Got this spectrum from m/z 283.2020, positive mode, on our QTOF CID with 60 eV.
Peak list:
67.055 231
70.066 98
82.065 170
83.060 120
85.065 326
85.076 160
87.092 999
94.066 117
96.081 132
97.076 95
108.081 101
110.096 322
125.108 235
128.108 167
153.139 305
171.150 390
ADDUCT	[M+H]+
FORMULA	C15H26N2O3
SMILES	O=C(C1CCOCC1)N1CCN(C2CCCC2O)CC1
